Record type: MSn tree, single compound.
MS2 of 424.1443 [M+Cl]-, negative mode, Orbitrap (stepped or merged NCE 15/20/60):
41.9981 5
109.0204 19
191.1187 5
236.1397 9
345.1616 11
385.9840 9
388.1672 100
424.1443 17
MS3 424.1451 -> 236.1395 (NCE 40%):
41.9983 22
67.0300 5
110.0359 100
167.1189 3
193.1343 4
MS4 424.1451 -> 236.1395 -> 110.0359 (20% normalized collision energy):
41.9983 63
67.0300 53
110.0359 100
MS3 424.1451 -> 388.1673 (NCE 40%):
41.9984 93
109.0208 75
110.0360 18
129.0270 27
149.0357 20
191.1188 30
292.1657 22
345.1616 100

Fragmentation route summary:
C17H25ClF2N3O5- -(C5H7ClF2O3)-> C12H18N3O2- -(C8H14O)-> C4H4N3O-
C17H25ClF2N3O5- -(ClH)-> C17H24F2N3O5-
Neutral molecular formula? C17H25F2N3O5
What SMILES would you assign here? CCCC(CCC)C(=O)Nc1ccn(C2OC(CO)C(O)C2(F)F)c(=O)n1
